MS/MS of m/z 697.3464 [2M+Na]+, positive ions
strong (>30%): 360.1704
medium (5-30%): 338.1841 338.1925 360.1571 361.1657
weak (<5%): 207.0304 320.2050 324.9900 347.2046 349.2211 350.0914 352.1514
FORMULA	C20H23N3O2
PRECURSOR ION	C40H46N6NaO4+
RDBE	11
INSTRUMENT	Bruker timsTOF Pro 2
COLLISION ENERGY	20/40/60 eV combined
